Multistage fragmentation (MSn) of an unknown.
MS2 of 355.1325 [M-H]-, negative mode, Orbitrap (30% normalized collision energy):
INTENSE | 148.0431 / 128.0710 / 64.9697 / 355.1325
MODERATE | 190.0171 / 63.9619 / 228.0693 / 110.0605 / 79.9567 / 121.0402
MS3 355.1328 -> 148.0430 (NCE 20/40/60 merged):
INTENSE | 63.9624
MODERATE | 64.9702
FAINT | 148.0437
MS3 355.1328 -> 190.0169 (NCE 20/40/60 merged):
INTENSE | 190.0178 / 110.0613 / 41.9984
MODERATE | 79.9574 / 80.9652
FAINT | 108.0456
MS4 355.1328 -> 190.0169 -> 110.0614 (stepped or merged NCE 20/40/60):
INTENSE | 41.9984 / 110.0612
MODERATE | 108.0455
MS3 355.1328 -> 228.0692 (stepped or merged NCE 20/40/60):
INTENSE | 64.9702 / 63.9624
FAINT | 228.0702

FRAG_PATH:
C16H23N2O5S- -(C11H13NO3)-> C5H10NO2S-
C16H23N2O5S- -(C10H15NO)-> C6H8NO4S- -(O3S)-> C6H8NO-
C16H23N2O5S- -(C6H9NO2)-> C10H14NO3S-
{"formula": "C16H24N2O5S", "smiles": "COCCN(Cc1ccccc1)S(=O)(=O)N1CCC(C(=O)O)CC1"}
